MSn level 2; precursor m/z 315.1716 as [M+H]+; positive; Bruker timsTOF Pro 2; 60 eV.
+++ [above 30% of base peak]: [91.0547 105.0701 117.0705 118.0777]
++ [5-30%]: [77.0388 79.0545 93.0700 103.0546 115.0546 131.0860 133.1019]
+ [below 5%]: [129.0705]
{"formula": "C18H22N2O3", "smiles": "CC(C)c1ccc(CNC(=O)c2ncoc2C2CCCO2)cc1"}
